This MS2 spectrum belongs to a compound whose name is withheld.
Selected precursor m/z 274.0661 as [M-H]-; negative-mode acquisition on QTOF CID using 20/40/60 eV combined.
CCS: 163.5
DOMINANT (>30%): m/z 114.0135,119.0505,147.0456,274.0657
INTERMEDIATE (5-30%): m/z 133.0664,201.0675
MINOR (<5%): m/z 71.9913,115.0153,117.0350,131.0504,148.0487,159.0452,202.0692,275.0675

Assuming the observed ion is [M-H]-, M is 274.0661 + 1.0073 = 275.0734 Da.
Formula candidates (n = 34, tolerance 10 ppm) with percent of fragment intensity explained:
C13H13N3O2S +1.9 ppm, 97%
C10H14FN3O3S -2.2 ppm, 99%
C11H18NO3PS -4.1 ppm, 98%
C10H17ClF3NS +4.2 ppm, 98%
C8H14ClN7S +5.0 ppm, 98%
C13H13N3O2S and C10H14FN3O3S explain the fragments about equally well. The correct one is C13H13N3O2S (+1.9 ppm, RDBE 9).
Fragment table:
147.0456 C9H7O2-, loss of C4H5N3S
133.0664 C9H9O-, loss of C4H3N3OS
119.0505 C8H7O-, loss of C5H5N3OS
114.0135 C3H4N3S-, loss of C10H8O2
Which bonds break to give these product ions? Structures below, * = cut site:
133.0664 *C1COc2ccccc2C1
119.0505 *COc1ccccc1C*
114.0135 *Nc1nc(C)ns1
Assigned: N-(3-methyl-1,2,4-thiadiazol-5-yl)-3,4-dihydro-2H-1-benzopyran-3-carboxamide / C13H13N3O2S / Cc1nsc(NC(=O)C2COc3ccccc3C2)n1
